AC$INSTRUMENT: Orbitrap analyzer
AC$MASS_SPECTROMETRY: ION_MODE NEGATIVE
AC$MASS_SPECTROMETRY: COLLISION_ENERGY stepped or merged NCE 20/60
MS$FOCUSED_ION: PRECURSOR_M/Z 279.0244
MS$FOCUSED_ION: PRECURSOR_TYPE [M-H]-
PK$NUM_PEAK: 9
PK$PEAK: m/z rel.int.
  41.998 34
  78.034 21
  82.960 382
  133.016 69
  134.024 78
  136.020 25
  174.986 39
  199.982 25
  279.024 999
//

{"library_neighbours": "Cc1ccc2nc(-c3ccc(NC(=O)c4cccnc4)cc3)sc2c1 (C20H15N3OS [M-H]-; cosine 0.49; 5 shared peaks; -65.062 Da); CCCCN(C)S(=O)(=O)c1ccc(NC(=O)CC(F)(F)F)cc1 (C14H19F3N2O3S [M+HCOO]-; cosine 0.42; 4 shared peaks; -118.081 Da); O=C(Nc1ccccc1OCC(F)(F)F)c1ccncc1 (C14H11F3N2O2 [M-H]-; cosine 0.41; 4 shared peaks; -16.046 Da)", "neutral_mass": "280.0318", "formula": "C12H9FN2O3S", "diagnostic_ions": "41.998 = cyanate", "smiles": "O=C(Nc1ccc(S(=O)(=O)F)cc1)c1ccncc1"}
